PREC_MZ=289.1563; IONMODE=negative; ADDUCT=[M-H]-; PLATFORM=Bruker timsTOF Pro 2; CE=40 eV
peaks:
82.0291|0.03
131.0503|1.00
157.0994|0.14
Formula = C16H22N2O3
Groups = carboxylic acid, amide, tertiary amine, benzene ring, piperazine
Smiles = Cc1ccccc1CC(=O)N1CCN(CCC(=O)O)CC1
Name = 3-{4-[2-(2-methylphenyl)acetyl]piperazin-1-yl}propanoic acid
